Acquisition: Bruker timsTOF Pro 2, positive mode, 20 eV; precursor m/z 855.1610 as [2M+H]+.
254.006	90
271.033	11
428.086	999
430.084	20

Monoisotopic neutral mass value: 427.0773
What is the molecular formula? C19H17N5O3S2
Structural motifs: amide, thioether, benzene ring, furan
Enter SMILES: S(CC(=O)Nc1cc(-c2ccc(C)cc2)no1)c1nnc(NCc2ccco2)s1
